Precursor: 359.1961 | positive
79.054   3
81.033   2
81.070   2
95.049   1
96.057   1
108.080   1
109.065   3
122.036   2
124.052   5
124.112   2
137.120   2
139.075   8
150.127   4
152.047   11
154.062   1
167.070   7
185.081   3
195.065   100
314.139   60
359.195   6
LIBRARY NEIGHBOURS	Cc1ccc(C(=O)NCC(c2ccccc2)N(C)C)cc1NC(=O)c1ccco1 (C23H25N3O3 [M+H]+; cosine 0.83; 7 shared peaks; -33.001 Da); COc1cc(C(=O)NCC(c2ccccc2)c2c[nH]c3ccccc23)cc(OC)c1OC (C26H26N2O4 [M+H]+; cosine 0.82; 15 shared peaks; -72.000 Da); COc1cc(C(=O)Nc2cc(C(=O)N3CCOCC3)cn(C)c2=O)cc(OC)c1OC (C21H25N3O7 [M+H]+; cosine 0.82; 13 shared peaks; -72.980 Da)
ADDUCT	[M+H]+
CANDIDATE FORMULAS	C20H26N2O4 (-1.2 ppm), C14H27N6O3P (+1.7 ppm), C15H26F4N2O3 (+2.4 ppm), C20H29ClF2O (+3.7 ppm); 27 CHNOPSFCl formulas within 5 ppm
FORMULA	C20H26N2O4
PRECURSOR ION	C20H27N2O4+
FRAGMENTS	314.139 C18H20NO4+; 195.065 C10H11O4+; 167.070 C9H11O3+; 152.047 C8H8O3+; 139.075 C8H11O2+
SMILES	COc1cc(C(=O)NCC(c2ccccc2)N(C)C)cc(OC)c1OC
INSTRUMENT	Orbitrap ID-X
COLLISION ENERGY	stepped or merged NCE 20/30/60
